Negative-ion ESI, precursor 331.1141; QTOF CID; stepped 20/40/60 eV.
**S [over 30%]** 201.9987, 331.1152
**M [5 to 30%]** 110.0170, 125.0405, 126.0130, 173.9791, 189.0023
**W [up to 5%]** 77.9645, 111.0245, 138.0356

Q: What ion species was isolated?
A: [M-H]-
Q: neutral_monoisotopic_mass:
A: 332.1206
Q: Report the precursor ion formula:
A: C14H20FN2O4S-
Q: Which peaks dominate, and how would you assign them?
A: 201.9987 C7H5FNO3S-; 189.0023 C7H6FO3S-; 173.9791 C6H3FO3S-; 125.0405 C7H6FO-; 110.0170 C6H3FO-
Q: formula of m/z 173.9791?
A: C6H3FO3S-
Q: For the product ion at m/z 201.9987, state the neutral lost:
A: C7H15NO
Q: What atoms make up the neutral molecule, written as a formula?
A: C14H21FN2O4S
Q: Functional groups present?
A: methoxy; tertiary amine; sulfonamide; benzene ring; morpholine; aryl fluoride
Q: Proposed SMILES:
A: COc1ccc(S(=O)(=O)NCC(C)N2CCOCC2)cc1F
Q: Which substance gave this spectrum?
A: 3-fluoro-4-methoxy-N-[2-(morpholin-4-yl)propyl]benzene-1-sulfonamide
